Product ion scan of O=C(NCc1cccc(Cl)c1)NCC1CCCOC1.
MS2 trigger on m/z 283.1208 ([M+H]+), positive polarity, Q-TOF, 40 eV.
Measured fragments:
Masse 79.055, Int. 13.0
Masse 81.070, Int. 40.3
Masse 89.039, Int. 2.3
Masse 97.065, Int. 3.7
Masse 99.000, Int. 2.2
Masse 99.081, Int. 4.8
Masse 116.107, Int. 18.1
Masse 125.016, Int. 100.0
